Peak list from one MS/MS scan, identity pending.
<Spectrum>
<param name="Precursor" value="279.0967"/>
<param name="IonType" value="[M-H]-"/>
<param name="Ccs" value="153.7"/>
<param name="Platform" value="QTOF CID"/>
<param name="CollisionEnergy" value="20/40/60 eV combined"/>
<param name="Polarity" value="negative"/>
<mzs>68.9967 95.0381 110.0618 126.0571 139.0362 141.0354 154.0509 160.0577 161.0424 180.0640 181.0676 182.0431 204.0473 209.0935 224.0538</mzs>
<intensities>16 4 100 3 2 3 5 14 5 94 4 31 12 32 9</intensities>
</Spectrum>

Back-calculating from [M-H]-, 279.0967 + 1.0073 yields a neutral mass of 280.1040 Da.
Accurate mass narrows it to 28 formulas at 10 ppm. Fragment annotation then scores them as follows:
C11H15F3N2O3 +1.8 ppm, 100%
C9H12N8O3 +2.6 ppm, 94%
C8H17ClN6O3 -3.9 ppm, 90%
C9H20N4O2S2 +4.3 ppm, 95%
C14H14F2N2O2 +5.9 ppm, 89%
The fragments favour C11H15F3N2O3 (+1.8 ppm; RDBE 4).
Which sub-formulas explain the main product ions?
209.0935 C10H13N2O3-, loss of CHF3
182.0431 C6H7F3NO2-, loss of C5H7NO
95.0381 C5H5NO-, loss of C6H9F3NO2
68.9967 CF3-, loss of C10H14N2O3
Pieces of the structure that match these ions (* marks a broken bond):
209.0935 *C(O)C(C)(C)NC(=O)c1conc1CC
182.0431 *C(=O)NC(C)(C)C(O)C(F)(F)F
95.0381 *c1conc1CC
68.9967 *C(F)(F)F
Record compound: 3-ethyl-N-(4,4,4-trifluoro-3-hydroxy-2-methylbutan-2-yl)-1,2-oxazole-4-carboxamide [C11H15F3N2O3] CCc1nocc1C(=O)NC(C)(C)C(O)C(F)(F)F
